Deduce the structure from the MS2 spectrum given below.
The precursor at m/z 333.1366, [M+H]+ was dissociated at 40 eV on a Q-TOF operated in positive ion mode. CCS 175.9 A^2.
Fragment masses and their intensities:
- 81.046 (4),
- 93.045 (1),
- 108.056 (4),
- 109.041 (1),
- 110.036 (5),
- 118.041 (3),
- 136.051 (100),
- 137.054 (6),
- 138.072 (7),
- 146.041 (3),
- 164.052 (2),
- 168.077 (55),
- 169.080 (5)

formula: C16H17FN4O3
smiles: c1cc(NC(=O)C(=O)N2CCc3cccc(F)c32)nn1CCOC
name: 2-(7-fluoro-2,3-dihydro-1H-indol-1-yl)-N-[1-(2-methoxyethyl)-1H-pyrazol-3-yl]-2-oxoacetamide
